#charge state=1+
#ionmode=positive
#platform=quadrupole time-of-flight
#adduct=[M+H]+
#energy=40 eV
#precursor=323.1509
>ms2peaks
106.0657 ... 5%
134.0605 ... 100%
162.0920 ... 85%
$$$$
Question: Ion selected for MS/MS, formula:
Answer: C18H19N4O2+
Question: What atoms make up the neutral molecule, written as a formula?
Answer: C18H18N4O2
Question: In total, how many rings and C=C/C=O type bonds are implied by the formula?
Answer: 12
Question: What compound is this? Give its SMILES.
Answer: O=C(NC1CCCOC1c1ccncc1)c1cccc2[nH]ncc12
